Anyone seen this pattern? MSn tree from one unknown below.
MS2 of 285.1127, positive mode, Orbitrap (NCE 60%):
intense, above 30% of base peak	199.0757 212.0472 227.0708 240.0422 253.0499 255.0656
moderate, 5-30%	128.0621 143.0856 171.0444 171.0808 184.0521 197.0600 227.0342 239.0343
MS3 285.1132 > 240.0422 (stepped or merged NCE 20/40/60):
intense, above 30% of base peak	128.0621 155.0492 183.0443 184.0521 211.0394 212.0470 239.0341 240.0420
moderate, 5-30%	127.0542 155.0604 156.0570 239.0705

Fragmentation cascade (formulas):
C17H17O4+ -(C3H9)-> C14H8O4+
{"adduct": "[M+H]+", "formula": "C17H16O4", "class": "Coumarins and derivatives / Furanocoumarins", "name": "Benahorin", "smiles": "C=CC(C)(C)c1c2ccoc2c(OC)c2oc(=O)ccc12", "reported_from": "Ruta pinnata"}
